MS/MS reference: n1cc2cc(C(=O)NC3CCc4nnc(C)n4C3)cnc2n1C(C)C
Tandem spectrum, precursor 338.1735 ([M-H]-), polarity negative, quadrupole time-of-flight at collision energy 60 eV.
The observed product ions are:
mass/charge,int
82.040,0.03
88.020,0.05
89.028,0.13
92.025,0.08
95.049,0.29
96.057,0.44
104.037,0.05
105.046,0.04
107.061,0.12
108.056,0.18
117.033,0.91
118.028,0.03
118.040,0.20
118.049,0.07
120.057,0.05
121.055,0.02
122.072,0.05
134.072,0.24
135.067,0.03
160.088,1.00
